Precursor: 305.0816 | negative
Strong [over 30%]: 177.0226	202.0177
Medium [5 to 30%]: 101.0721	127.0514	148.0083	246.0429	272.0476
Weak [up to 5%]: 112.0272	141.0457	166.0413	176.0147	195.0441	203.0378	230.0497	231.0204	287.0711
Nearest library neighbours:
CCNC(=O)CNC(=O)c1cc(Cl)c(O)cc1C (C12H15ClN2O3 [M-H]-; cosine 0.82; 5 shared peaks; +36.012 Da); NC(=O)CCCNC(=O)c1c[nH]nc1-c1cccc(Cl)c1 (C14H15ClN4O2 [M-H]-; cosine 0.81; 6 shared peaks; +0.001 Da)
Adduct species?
[M-H]-
Possible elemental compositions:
C14H15ClN4O2 (+1.7 ppm), C14H23ClOS2 (+3.2 ppm), C15H18N2OS2 (+9.2 ppm); 65 CHNOPSFCl formulas within 10 ppm
Chemical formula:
C14H15ClN4O2
Connectivity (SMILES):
CNC(=O)C(C)NC(=O)c1c[nH]nc1-c1cccc(Cl)c1
Which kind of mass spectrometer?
Bruker timsTOF Pro 2
Which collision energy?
40 eV
